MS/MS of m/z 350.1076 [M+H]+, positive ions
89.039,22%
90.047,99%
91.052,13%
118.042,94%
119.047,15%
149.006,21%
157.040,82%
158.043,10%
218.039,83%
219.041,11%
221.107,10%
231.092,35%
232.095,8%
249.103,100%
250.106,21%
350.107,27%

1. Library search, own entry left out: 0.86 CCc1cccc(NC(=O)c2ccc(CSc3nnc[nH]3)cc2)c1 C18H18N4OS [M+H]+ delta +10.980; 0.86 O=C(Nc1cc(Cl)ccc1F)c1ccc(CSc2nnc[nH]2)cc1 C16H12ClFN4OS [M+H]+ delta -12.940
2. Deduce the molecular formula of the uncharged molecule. C18H15N5OS
3. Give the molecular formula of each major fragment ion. 249.103 C16H13N2O+, 218.039 C10H8N3OS+, 90.047 C7H6+
4. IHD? 14
5. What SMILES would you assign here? Cc1ccc(C#N)cc1NC(=O)c1ccc(CSc2nnc[nH]2)cc1
6. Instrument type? Bruker timsTOF Pro 2
7. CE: stepped 20/40/60 eV
8. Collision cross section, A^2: 180.6
